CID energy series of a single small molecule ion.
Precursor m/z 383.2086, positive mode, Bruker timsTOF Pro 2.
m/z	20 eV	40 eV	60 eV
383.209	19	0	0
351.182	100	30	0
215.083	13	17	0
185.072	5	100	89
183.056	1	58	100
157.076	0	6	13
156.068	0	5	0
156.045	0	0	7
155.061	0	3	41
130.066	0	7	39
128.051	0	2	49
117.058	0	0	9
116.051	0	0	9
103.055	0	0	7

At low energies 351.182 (C20H23N4O2+) dominates the spectrum; 183.056 (C11H7N2O+) does so at high energies.
In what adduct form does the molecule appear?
[M+H]+
What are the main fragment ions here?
351.182 C20H23N4O2+; 215.083 C12H11N2O2+; 185.072 C11H9N2O+; 183.056 C11H7N2O+; 157.076 C10H9N2+; 155.061 C10H7N2+; 128.051 C9H6N+
Identify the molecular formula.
C21H26N4O3
SMILES:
COCc1c(C(=O)N2CCC3(CCN(C)C3=O)CC2)cnn1-c1ccccc1
What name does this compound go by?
8-[5-(methoxymethyl)-1-phenyl-1H-pyrazole-4-carbonyl]-2-methyl-2,8-diazaspiro[4.5]decan-1-one
